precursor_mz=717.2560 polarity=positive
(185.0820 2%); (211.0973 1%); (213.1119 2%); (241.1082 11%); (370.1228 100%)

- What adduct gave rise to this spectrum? [2M+Na]+
- So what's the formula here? C19H19F2NO3
- Which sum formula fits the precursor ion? C38H38F4N2NaO6+
- Anyone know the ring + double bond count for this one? 10
- Instrument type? Bruker timsTOF Pro 2
- Which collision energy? 40 eV
- Collision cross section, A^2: 268.1
